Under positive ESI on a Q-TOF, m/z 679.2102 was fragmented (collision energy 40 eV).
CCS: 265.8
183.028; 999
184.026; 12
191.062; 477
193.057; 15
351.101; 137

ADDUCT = [2M+Na]+
FORMULA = C15H16N6OS
SMILES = C1(C(NC(=O)Nc2nnc3ccccn23)c2nc(C)cs2)CC1
